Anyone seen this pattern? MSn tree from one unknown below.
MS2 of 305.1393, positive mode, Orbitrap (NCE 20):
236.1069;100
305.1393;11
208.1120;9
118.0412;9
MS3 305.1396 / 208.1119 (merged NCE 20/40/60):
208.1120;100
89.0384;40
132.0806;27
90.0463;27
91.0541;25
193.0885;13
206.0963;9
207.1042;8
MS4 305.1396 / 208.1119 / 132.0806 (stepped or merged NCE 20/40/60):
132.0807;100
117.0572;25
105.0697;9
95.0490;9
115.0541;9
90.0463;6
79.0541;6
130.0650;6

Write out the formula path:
C18H17N4O+, minus C3H3N3O gives C15H14N+, minus C6H4 gives C9H10N+
{"adduct": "[M+H]+", "formula": "C18H16N4O", "smiles": "O=C(c1ccc(Cn2cncn2)cc1)N1CCc2ccccc21", "name": "1-{4-[(1H-1,2,4-TRIAZOL-1-YL)METHYL]BENZOYL}-2,3-DIHYDRO-1H-INDOLE"}
